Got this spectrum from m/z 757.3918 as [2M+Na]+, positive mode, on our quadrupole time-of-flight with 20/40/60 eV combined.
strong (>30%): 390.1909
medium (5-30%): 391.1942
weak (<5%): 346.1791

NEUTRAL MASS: 367.2008
FORMULA: C20H25N5O2
FRAGMENTS: 390.1909 C20H25N5NaO2+
RDBE: 11
